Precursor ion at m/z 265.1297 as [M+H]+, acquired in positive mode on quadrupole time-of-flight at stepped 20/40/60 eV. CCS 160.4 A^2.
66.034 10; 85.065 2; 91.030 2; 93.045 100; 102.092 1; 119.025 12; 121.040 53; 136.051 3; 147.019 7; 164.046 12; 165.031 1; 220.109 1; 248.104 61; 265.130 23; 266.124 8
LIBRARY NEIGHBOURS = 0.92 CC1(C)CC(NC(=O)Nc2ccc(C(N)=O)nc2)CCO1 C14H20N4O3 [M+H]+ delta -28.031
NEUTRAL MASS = 264.1222
FORMULA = C12H16N4O3
NEUTRAL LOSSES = H3N (ammonia) to 248.104
SMILES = CC1(NC(=O)Nc2ccc(C(N)=O)nc2)CCOC1
NAME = 5-{[(3-methyloxolan-3-yl)carbamoyl]amino}pyridine-2-carboxamide
